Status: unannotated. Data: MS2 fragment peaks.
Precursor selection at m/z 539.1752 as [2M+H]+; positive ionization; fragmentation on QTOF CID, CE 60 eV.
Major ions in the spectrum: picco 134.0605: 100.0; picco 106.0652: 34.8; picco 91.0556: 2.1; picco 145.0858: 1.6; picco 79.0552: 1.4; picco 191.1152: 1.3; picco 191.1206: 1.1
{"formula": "C11H15N3O3S", "groups": "amide, sulfonamide, benzene ring", "smiles": "NC(=O)c1ccc(CN(C2CC2)S(N)(=O)=O)cc1"}
